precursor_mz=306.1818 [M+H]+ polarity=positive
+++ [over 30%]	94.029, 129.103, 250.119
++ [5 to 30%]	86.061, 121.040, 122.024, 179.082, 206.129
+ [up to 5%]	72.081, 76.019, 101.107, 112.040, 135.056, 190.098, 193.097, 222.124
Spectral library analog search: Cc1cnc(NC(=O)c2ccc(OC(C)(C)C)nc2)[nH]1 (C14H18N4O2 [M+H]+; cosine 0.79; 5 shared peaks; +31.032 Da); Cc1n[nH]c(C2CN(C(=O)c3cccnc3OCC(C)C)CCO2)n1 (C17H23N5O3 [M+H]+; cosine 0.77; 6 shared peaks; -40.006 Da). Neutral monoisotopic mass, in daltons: 305.1739. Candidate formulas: C9H23N9OS (-0.3 ppm), C16H23N3O3 (+1.9 ppm), C11H24ClN7O (+4.7 ppm), C10H24N7O2P (+5.3 ppm); 16 CHNOPSFCl formulas within 10 ppm. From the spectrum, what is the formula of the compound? C16H23N3O3. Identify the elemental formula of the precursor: C16H24N3O3+. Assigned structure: C(=O)(c1ccc(OC(C)(C)C)cn1)N1CC(=O)N(C)CC1C. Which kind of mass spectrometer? Bruker timsTOF Pro 2. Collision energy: stepped 20/40/60 eV. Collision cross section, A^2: 175.8.
